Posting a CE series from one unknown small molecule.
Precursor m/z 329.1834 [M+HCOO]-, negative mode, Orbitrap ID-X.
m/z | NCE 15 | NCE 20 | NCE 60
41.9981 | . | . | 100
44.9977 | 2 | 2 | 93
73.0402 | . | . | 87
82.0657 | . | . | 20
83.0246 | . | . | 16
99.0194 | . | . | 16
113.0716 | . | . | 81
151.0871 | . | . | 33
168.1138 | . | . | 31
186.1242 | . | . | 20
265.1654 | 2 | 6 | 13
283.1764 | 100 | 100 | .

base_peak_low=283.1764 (C13H23N4O3-); base_peak_high=41.9981 (CNO-)
fragments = 283.1764 C13H23N4O3-, 265.1654 C13H21N4O2-, 186.1242 C8H16N3O2-, 168.1138 C8H14N3O-, 151.0871 C8H11N2O-, 113.0716 C5H9N2O-, 99.0194 C3H3N2O2-, 83.0246 C3H3N2O-
formula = C13H24N4O3
class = Amino acids, peptides, and analogues
smiles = C1CNC(C(=O)NC(CC(C)C)C(=O)NCC(N)=O)C1
name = Melanostatin
reported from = Streptomyces clavifer
